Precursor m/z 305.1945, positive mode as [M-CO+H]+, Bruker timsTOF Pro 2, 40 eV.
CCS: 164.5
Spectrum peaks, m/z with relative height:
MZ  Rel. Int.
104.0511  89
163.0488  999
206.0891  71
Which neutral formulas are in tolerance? C15H23F3N4O (-0.8 ppm), C10H26F2N6O2S (+4.6 ppm), C11H25N8O2P (-5.0 ppm), C12H25ClN8O (-5.6 ppm), C15H26F2N4S (-7.5 ppm); 29 CHNOPSFCl formulas within 10 ppm. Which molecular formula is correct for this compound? C15H23F3N4O. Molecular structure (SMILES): CC(C)CC1C(=O)NCCCN1Cc1ccn(CC(F)(F)F)n1.
